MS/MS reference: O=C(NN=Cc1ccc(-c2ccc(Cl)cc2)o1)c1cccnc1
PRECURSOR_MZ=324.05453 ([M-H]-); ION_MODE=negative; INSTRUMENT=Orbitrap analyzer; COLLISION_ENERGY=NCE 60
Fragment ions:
41.99802 <100> CNO-
65.01390 <33>
103.02952 <39> C6H3N2-
145.03991 <43>
172.05085 <90>
178.00558 <44>
184.05065 <29> C10H6N3O-
217.01637 <47> C11H6ClN2O-
